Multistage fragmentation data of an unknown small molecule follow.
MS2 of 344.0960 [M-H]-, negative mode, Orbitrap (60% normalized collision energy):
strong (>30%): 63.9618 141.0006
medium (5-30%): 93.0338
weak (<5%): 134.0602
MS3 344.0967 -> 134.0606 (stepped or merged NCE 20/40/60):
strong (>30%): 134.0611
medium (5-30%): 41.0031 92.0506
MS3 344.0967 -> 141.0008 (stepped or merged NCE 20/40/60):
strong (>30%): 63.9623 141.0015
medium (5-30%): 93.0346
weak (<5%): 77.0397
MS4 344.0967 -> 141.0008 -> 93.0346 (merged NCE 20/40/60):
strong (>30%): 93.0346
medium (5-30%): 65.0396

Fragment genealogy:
C18H18NO4S- -(C10H10O3S)-> C8H8NO-
C18H18NO4S- -(C12H13NO2)-> C6H5O2S- -(OS)-> C6H5O-
- Proposed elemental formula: C18H19NO4S
- Resolved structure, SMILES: CC(=O)c1cccc(NC(=O)CCCS(=O)(=O)c2ccccc2)c1
- State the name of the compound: N-(3-acetylphenyl)-4-(benzenesulfonyl)butanamide
